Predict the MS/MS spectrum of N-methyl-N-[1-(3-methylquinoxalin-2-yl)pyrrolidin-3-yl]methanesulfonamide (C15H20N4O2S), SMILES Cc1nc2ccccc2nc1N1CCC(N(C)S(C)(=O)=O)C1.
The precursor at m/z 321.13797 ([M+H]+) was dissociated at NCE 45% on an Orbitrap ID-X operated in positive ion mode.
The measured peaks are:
Ion m/z  I(rel) %  Ion
70.06493  26.1  C4H8N+
84.08058  20.7  C5H10N+
143.06021  73.0  C9H7N2+
145.07584  20.4  C9H9N2+
172.08682  59.5  C10H10N3+
173.09470  22.0  C10H11N3+
183.09170  6.7  C12H11N2+
184.08693  53.1  C11H10N3+
195.09162  12.9  C13H11N2+
212.11830  100.0  C13H14N3+
227.12915  6.6  C13H15N4+
321.13801  16.9  C15H21N4O2S+
